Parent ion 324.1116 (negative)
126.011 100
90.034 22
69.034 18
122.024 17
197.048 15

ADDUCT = [M-H]-
NEUTRAL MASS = 325.1193
CANDIDATE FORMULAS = C15H20ClN3O3 (-1.4 ppm), C15H23Cl2F2N (+4.0 ppm), C16H15N5O3 (+4.3 ppm), C12H20FNO8 (+4.9 ppm); 24 CHNOPSFCl formulas within 5 ppm
FORMULA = C15H20ClN3O3
GROUPS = amide; alcohol; tertiary amine; benzene ring; piperidine; aryl chloride
SMILES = CC(C(=O)Nc1ccccc1Cl)N1CCC(O)(C(N)=O)CC1
INSTRUMENT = Orbitrap ID-X
COLLISION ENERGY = NCE 60%
